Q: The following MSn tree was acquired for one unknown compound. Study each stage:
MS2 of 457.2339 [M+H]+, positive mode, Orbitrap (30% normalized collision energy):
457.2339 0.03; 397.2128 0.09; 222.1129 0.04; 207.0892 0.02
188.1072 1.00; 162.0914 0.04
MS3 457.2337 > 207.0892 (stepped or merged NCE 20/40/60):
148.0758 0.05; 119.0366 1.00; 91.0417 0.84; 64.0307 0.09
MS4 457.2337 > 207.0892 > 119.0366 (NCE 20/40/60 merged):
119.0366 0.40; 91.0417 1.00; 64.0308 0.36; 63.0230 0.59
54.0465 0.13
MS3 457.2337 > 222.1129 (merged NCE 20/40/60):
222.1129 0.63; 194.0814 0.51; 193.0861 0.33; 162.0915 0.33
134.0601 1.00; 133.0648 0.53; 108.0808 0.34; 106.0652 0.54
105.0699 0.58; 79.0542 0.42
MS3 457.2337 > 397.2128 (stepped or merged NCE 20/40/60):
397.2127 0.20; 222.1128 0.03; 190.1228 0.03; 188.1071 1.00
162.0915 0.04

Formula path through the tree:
C25H33N2O6+ -(C14H20NO3)-> C11H13NO3+ -(C4H8O2)-> C7H5NO+
C25H33N2O6+ -(C13H17NO3)-> C12H16NO3+
C25H33N2O6+ -(C2H4O2)-> C23H29N2O4+
Q: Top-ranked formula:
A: C25H32N2O6
Q: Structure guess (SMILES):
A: CCC12C=CCN3CCC4(c5ccc(OC)cc5N(C)C4C(O)(C(=O)OC)C1OC(C)=O)C32
Q: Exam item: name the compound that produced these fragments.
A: Vindoline
Q: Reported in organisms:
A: Catharanthus roseus, Catharanthus pusillus and others
